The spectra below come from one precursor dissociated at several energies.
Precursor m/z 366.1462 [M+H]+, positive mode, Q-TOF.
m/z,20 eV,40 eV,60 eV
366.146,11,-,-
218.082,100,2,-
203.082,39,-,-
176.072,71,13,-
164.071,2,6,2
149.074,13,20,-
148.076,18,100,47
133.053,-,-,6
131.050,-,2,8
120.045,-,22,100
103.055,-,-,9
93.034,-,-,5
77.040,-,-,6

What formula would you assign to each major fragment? 203.082 C11H11N2O2+, 176.072 C10H10NO2+, 148.076 C9H10NO+, 120.045 C7H6NO+. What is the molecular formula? C20H19N3O4. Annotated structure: COc1ccccc1-c1noc(CCN2C(=O)C(C)Oc3ccccc32)n1.
